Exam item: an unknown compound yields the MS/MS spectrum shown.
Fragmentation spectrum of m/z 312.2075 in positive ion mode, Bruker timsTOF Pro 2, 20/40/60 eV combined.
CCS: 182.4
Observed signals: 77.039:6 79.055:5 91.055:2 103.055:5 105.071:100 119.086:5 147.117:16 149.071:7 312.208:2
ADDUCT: [M+H]+
FORMULA: C19H25N3O
GROUPS: amide; benzene ring; pyrazole
NAME: 5-cyclopropyl-1-methyl-N-{[2-(2-methylpropyl)phenyl]methyl}-1H-pyrazole-3-carboxamide
SMILES: CC(C)Cc1ccccc1CNC(=O)c1cc(C2CC2)n(C)n1
